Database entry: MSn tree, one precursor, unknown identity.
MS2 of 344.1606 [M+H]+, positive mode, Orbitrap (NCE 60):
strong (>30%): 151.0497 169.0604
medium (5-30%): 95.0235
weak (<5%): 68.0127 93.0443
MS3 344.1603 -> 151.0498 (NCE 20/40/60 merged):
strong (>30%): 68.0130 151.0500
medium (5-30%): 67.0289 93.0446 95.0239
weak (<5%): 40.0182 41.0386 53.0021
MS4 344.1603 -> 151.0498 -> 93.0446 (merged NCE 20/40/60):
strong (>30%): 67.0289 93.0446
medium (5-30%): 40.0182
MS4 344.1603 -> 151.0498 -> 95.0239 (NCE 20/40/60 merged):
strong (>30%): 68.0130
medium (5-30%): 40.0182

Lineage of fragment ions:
C18H22N3O4+ -(C11H15NO2)-> C7H7N2O2+ -(C2H2O2)-> C5H5N2+
C18H22N3O4+ -(C11H15NO2)-> C7H7N2O2+ -(C3H4O)-> C4H3N2O+
State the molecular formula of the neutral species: C18H21N3O4. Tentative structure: CCCCOC(=O)c1ccc(NC(=O)c2cc3n(n2)CCCO3)cc1.
